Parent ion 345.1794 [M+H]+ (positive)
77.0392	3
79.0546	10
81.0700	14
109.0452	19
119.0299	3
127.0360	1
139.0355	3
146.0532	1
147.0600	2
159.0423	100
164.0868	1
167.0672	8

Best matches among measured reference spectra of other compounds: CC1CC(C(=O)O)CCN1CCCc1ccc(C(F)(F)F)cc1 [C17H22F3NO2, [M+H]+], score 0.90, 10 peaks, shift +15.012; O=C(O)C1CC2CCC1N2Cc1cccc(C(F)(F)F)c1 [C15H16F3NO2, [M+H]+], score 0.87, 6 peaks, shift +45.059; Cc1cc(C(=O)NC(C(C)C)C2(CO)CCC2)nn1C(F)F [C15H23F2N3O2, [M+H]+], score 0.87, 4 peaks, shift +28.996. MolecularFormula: C17H23F3N2O2. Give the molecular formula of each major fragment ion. 167.0672 C10H9F2+, 159.0423 C8H6F3+, 109.0452 C7H6F+, 81.0700 C6H9+, 79.0546 C6H7+. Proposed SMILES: CC(Cc1ccc(C(F)(F)F)cc1)NC(=O)NC1CCC(O)CC1. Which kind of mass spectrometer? Bruker timsTOF Pro 2. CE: 60 eV. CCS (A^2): 179.2.
